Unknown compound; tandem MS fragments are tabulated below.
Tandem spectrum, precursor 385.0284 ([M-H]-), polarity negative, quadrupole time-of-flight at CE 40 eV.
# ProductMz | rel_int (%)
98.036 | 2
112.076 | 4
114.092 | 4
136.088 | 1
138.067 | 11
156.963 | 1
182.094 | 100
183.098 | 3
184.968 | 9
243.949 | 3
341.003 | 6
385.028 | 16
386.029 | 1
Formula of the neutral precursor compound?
C15H16Cl2N4O2S
Q: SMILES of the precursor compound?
CN(CC1CC(O)C1)C(=O)Nc1nnc(-c2cc(Cl)cc(Cl)c2)s1
